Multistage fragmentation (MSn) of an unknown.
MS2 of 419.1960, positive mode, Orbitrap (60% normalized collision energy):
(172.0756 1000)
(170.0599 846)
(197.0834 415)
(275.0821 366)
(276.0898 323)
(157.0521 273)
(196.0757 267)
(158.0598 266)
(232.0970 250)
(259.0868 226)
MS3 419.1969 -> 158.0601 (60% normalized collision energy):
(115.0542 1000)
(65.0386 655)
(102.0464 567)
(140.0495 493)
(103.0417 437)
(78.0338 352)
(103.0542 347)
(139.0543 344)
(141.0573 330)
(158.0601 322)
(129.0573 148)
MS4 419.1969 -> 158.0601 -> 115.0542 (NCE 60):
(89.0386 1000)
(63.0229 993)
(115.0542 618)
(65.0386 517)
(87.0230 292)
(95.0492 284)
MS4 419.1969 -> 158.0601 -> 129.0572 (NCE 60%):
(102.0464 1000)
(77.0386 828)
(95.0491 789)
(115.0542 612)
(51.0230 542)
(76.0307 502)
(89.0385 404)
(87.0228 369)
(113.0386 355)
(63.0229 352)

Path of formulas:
C25H27N2O4+ -(C15H19NO3)-> C10H8NO+ -(CHNO)-> C9H7+
C25H27N2O4+ -(C15H19NO3)-> C10H8NO+ -(CHO)-> C9H7N+
ADDUCT	[M+H]+
FORMULA	C25H26N2O4
SMILES	CCN1C(=CC=Cc2oc3ccccc3[n+]2CCCCCC(=O)[O-])Oc2ccccc21
NAME	CY2
